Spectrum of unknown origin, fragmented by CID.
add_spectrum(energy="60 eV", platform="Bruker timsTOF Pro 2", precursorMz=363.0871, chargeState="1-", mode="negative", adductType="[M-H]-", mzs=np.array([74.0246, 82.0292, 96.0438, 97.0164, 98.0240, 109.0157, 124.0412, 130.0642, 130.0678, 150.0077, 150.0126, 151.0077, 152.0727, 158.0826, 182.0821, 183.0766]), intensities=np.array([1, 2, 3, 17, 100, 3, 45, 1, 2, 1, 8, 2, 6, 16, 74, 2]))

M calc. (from [M-H]-): 363.0871 + 1.0073 = 364.0944 Da
Taking C16H17ClN4O4 from the 134 candidates at 10 ppm (+1.5 ppm error, RDBE 10).
Interpreting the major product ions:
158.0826 C7H12NO3-, loss of C9H4ClN3O
152.0727 C8H10NO2-, loss of C8H6ClN3O2
124.0412 C6H6NO2-, loss of C10H10ClN3O2
98.0240 C4H4NO2-, loss of C12H12ClN3O2
So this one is 2-{1-[1-(2-chlorophenyl)-1H-1,2,3-triazol-4-yl]-N-(oxan-4-yl)formamido}acetic acid, C16H17ClN4O4, with SMILES O=C(O)CN(C(=O)c1cn(-c2ccccc2Cl)nn1)C1CCOCC1.
